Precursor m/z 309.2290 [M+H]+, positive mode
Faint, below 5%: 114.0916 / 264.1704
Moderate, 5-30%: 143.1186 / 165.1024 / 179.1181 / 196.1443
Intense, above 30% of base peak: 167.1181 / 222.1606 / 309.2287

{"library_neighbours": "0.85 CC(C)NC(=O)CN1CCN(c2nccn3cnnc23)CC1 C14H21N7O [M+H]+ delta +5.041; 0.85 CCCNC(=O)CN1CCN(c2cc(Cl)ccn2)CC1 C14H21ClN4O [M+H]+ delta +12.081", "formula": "C16H28N4O2", "fragments": "222.1606 C12H20N3O+, 196.1443 C10H18N3O+, 167.1181 C9H15N2O+, 165.1024 C9H13N2O+, 143.1186 C7H15N2O+", "name": "3-({[(2R,3S)-2-(1-ethyl-1H-imidazol-2-yl)oxolan-3-yl]methyl}amino)-N,N-dimethylbutanamide", "smiles": "CCn1ccnc1C1OCCC1CNC(C)CC(=O)N(C)C", "instrument": "Bruker timsTOF Pro 2", "collision_energy": "20 eV", "ccs": "176.5"}
